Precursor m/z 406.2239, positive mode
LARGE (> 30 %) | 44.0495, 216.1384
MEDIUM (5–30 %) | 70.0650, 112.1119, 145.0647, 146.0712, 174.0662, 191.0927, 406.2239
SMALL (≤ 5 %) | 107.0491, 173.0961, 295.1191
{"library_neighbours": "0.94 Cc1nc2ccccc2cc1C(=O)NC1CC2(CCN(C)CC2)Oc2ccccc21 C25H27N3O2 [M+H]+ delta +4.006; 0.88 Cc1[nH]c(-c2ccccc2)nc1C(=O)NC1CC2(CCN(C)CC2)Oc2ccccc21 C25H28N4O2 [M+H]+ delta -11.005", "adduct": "[M+H]+", "neutral_mass": "405.2165", "formula": "C23H27N5O2", "groups": "amide, tertiary amine, benzene ring, pyridine, piperidine, pyrazole", "smiles": "Cc1cc(C(=O)NC2CC3(CCN(C)CC3)Oc3ccccc32)c2c(C)[nH]nc2n1", "instrument": "Orbitrap ID-X, MSn scans merged into one pseudo-MS2", "collision_energy": "merged NCE 20/30/40/60"}
